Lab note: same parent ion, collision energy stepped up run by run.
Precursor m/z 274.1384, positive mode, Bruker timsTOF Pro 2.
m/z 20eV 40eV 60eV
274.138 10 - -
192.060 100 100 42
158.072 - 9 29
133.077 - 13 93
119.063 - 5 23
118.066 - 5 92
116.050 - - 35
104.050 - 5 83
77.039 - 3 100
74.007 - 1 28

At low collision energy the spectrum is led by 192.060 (C9H10N3S+); at high energy, 77.039 (C6H5+) takes over.
1. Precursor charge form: [M+H]+
2. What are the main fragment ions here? 192.060 C9H10N3S+; 158.072 C9H8N3+; 77.039 C6H5+
3. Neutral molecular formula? C15H19N3S
4. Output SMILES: c1ccc(-c2nnc(SCC3(C)CCC3)n2C)cc1
